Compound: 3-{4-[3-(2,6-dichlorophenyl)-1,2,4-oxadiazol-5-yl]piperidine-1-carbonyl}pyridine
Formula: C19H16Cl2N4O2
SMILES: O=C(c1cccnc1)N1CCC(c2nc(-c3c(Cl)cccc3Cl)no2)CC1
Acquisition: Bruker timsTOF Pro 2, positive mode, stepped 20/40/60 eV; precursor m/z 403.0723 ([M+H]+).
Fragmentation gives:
**Strong (>30%)** 403.073	106.029	78.034
**Medium (5-30%)** 189.103	108.045	80.050
**Weak (<5%)** 217.097	135.056	82.066
